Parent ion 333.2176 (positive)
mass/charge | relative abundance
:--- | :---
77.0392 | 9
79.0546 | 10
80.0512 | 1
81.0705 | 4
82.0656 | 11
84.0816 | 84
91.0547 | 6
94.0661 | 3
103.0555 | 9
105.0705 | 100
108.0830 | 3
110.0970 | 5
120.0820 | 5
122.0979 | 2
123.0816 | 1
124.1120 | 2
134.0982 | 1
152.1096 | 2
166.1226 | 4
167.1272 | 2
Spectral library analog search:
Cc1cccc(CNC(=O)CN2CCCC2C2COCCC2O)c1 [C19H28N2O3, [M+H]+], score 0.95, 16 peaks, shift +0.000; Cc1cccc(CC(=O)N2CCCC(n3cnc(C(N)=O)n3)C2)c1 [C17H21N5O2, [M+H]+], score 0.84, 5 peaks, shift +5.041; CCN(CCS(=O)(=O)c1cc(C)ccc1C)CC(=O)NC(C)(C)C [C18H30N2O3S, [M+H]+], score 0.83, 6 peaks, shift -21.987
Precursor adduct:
[M+H]+
Which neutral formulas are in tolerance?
C19H28N2O3 (+1.0 ppm), C17H30F2N2S (+1.6 ppm), C9H26F2N8O3 (+2.2 ppm), C17H25FN6 (-6.5 ppm); 18 CHNOPSFCl formulas within 10 ppm
Formula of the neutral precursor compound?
C19H28N2O3
Best-matching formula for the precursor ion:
C19H29N2O3+
Which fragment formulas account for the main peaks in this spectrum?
105.0705 C8H9+; 103.0555 C8H7+; 84.0816 C5H10N+; 82.0656 C5H8N+; 79.0546 C6H7+
Structurally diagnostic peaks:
91.0547 = benzyl/tropylium, 77.0392 = phenyl
Functional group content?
amide, alcohol, tertiary amine, benzene ring, pyrrolidine
Give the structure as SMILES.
Cc1ccc(CNC(=O)CN2CCCC2C2COCCC2O)cc1
Instrument:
Bruker timsTOF Pro 2
Collision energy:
60 eV
CCS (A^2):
184.1
